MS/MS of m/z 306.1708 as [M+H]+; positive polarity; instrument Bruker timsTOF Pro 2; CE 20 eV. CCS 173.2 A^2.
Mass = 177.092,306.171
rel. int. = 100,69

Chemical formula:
C17H23NO4
Tentative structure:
CC(C)(C(=O)NC1CCCOC1)c1ccc2c(c1)OCCO2
